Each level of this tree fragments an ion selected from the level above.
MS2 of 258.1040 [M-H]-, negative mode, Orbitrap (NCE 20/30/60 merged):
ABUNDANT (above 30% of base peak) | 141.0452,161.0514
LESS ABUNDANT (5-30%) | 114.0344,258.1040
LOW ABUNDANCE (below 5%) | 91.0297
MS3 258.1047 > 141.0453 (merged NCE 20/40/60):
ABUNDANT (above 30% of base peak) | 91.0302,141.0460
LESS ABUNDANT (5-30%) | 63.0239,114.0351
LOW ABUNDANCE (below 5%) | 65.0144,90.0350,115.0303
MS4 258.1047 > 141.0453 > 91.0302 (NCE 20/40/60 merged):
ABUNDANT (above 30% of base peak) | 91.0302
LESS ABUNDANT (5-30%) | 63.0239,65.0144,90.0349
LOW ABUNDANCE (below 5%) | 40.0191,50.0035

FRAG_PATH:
C14H13FN3O- -(C5H8FNO)-> C9H5N2- -(C4H2)-> C5H3N2-
Formula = C14H14FN3O
Smiles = O=C(NCC1CC1)c1cc(-c2ccn[nH]2)ccc1F
